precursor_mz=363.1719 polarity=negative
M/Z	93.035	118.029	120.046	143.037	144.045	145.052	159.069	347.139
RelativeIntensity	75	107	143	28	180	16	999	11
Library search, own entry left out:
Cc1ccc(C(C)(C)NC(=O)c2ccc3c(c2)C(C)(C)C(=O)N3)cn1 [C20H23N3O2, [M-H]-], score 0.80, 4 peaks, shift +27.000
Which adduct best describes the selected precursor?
[M-H]-
Formulas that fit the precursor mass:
C22H24N2O3 (+1.3 ppm), C18H28F3O2P (+3.5 ppm), C22H27ClF2 (+6.2 ppm); 62 CHNOPSFCl formulas within 10 ppm
So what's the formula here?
C22H24N2O3
What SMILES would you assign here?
O=C(NCc1ccccc1OCC1CC1)c1ccc2c(c1)NC(=O)C2(C)C
MS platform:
Bruker timsTOF Pro 2
Energy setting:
60 eV
Collision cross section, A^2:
196.2
